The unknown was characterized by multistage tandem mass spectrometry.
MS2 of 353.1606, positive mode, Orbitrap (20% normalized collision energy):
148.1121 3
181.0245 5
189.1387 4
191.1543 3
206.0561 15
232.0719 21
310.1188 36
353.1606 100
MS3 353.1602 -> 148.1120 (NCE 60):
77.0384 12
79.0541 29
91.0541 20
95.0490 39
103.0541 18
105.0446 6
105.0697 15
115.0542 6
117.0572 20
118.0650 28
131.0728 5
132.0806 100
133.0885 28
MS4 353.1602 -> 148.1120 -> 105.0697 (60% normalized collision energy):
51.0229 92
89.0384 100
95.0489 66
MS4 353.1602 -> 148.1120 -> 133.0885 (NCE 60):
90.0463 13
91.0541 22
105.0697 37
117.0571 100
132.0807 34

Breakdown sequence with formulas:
C19H21N4O3+ -(C9H7N3O3)-> C10H14N+ -(C2H5N)-> C8H9+
C19H21N4O3+ -(C9H7N3O3)-> C10H14N+ -(CH3)-> C9H11N+
adduct	[M+H]+
formula	C19H20N4O3
smiles	Cc1cccc(N2CCN(C(=O)c3ccc4oc(=O)[nH]c4n3)CC2)c1C
name	5-[4-(2,3-dimethylphenyl)piperazine-1-carbonyl]-2H,3H-[1,3]oxazolo[4,5-b]pyridin-2-one
